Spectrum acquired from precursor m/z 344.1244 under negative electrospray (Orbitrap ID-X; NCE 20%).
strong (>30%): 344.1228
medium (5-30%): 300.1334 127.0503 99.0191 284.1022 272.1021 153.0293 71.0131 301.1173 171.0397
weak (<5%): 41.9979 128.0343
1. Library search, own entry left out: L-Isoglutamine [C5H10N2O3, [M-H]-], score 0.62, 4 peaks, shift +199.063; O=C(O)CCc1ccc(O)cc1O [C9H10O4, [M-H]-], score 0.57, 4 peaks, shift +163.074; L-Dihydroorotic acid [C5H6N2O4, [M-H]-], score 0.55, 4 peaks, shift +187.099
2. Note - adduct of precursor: [M-H]-
3. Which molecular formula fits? C17H19N3O5
4. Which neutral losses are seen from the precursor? CO2 (carbon dioxide) to 300.1334
5. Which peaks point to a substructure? 41.9979 = cyanate
6. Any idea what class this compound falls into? Organoheterocyclic compounds > Azolidines
7. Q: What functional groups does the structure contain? carboxylic acid, imide, methoxy, urea, benzene ring, indole
8. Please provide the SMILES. COc1ccc2[nH]cc(CCN3C(=O)NC(CCC(=O)O)C3=O)c2c1
9. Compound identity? (S)-3-(1-(2-(5-methoxy-1H-indol-3-yl)ethyl)-2,5-dioxoimidazolidin-4-yl)propanoic acid
